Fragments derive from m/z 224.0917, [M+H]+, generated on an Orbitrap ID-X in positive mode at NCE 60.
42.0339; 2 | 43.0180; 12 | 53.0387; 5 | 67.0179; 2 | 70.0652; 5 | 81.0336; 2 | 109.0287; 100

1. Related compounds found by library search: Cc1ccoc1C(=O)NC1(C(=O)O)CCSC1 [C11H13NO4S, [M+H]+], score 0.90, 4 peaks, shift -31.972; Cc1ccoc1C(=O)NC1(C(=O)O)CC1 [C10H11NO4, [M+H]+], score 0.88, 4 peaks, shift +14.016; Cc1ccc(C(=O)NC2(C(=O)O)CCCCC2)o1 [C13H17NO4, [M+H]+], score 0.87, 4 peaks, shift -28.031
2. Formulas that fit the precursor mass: C11H13NO4 (-0.2 ppm), C9H15F2NOS (+0.8 ppm), C6H14ClN5O2 (+3.7 ppm)
3. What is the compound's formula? C11H13NO4
4. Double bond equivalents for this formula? 6
5. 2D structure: Cc1occc1C(=O)NC1(C(=O)O)CCC1
